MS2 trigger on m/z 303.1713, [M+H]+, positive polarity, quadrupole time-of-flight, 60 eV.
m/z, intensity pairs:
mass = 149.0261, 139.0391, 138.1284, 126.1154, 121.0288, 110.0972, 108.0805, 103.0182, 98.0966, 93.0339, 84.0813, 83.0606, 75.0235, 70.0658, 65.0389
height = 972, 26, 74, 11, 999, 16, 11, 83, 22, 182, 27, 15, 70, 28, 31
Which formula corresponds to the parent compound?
C17H22N2O3
Resolved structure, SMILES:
CC1C(N2CCCC2)CCN1C(=O)c1ccc(C(=O)O)cc1
Known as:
4-{2'-methyl-[1,3'-bipyrrolidine]-1'-carbonyl}benzoic acid
